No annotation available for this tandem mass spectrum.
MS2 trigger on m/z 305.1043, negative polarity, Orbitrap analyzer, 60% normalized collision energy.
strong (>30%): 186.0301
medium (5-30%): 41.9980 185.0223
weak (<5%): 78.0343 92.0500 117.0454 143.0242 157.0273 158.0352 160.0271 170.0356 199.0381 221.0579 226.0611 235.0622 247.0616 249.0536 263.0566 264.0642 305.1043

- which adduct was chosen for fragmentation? [M-H]-
- Which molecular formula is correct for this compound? C17H14N4O2
- Deduced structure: O=C(Nc1ccc2ncn(C3CC3)c(=O)c2c1)c1cccnc1
